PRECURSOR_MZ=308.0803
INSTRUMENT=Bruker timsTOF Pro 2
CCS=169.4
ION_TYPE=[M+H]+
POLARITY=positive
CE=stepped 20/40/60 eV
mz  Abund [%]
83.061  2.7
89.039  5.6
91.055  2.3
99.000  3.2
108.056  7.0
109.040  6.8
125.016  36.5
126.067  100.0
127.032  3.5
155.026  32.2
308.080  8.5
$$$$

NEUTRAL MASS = 307.0724
PRECURSOR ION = C14H15ClN3O3+
FRAGMENTS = 155.026 C8H8ClO+, 126.067 C5H8N3O+, 125.016 C7H6Cl+, 109.040 C5H5N2O+, 108.056 C5H6N3+
DIAGNOSTIC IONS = 125.016 = chlorobenzyl, 91.055 = benzyl/tropylium
FORMULA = C14H14ClN3O3
RDBE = 9
GROUPS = amide; methoxy; benzene ring; pyrimidine; aryl chloride
NAME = 2-(2-chloro-6-methoxyphenyl)-N-(6-methyl-2-oxo-1,2-dihydropyrimidin-4-yl)acetamide
SMILES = COc1cccc(Cl)c1CC(=O)Nc1cc(C)[nH]c(=O)n1
